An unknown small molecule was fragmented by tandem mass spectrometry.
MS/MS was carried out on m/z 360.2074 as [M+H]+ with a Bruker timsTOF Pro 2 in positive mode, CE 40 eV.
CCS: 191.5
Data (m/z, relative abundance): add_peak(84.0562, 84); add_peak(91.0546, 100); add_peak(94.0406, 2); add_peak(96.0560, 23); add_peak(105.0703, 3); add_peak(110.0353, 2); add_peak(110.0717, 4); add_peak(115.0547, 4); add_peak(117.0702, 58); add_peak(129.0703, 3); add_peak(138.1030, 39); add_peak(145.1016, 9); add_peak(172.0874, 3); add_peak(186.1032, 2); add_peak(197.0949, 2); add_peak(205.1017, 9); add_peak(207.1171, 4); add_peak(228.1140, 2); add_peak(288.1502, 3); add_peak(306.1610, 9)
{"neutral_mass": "359.1998", "fragments": "117.0702 C9H9+; 91.0546 C7H7+; 84.0562 C3H6N3+", "diagnostic_ions": "91.0546 = benzyl/tropylium", "formula": "C23H25N3O", "rdbe": "13", "smiles": "O=C(Nc1ccnn1CC1CC1)C(CCc1ccccc1)c1ccccc1"}
